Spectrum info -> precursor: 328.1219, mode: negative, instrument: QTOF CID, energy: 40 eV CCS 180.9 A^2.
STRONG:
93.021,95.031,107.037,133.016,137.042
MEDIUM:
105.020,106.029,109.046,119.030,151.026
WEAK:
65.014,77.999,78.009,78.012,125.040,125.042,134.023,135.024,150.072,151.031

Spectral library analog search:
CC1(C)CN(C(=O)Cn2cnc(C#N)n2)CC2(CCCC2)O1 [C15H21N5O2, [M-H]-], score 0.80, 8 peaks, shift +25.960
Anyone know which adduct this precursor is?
[M-H]-
Possible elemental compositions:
C18H20ClN3O (-1.0 ppm), C16H16FN5O2 (+1.1 ppm), C16H24FNOS2 (+2.6 ppm), C11H25ClN3O4P (+6.2 ppm), C13H20FN5O2S (-9.1 ppm); 44 CHNOPSFCl formulas within 10 ppm
Top-ranked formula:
C16H16FN5O2
Which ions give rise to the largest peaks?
137.042 C8H6FO-; 133.016 C5HN4O-; 107.037 C4H3N4-; 106.029 C6H4NO-; 95.031 C6H4F-
SMILES:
CC1CN(C(=O)Cn2cnc(C#N)n2)CC(c2ccc(F)cc2)O1
